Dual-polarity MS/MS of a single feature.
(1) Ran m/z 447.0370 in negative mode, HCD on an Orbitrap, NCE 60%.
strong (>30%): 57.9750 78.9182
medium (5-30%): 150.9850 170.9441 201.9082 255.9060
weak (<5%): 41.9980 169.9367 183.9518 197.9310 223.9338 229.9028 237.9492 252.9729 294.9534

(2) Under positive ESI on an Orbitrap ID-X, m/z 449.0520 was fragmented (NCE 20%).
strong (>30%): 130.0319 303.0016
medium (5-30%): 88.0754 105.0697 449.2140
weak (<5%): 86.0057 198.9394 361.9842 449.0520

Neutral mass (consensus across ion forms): 448.0443 from 447.0370 as [M-H]-; 448.0447 from 449.0520 as [M+H]+
Q: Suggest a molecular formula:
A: C20H21BrN2O3S
Q: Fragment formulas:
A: from the [M+H]+ precursor, 303.0016 C15H12BrO2+, 198.9394 C7H4BrO2+, 130.0319 C5H8NOS+, 105.0697 C8H9+, 88.0754 C4H10NO+
Q: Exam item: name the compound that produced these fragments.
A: 3-bromo-N-(4-morpholinylcarbothioyl)-4-(2-phenylethoxy)benzamide
Q: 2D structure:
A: O=C(NC(=S)N1CCOCC1)c1ccc(OCCc2ccccc2)c(Br)c1
